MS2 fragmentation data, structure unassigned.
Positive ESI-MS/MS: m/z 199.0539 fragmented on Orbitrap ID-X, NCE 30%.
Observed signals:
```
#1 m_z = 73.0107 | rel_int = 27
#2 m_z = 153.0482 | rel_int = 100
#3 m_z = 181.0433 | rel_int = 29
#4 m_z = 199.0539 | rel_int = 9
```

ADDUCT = [M+H]+
NEUTRAL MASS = 198.0463
PRECURSOR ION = C8H11N2O2S+
FRAGMENTS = 181.0433 C8H9N2OS+, 153.0482 C7H9N2S+
NEUTRAL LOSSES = H2O (water) to 181.0433, CH2O2 (formic acid (or H2O + CO)) to 153.0482
FORMULA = C8H10N2O2S
RDBE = 5
GROUPS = carboxylic acid
SMILES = Cc1nsc(NC2CC2)c1C(=O)O
